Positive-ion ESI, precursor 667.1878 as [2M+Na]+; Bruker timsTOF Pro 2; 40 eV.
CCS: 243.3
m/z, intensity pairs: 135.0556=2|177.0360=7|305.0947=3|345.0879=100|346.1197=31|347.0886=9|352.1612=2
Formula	C15H18N2O4S
Smiles	Cc1ccc(C#N)cc1S(=O)(=O)N1CCCC1CCC(=O)O
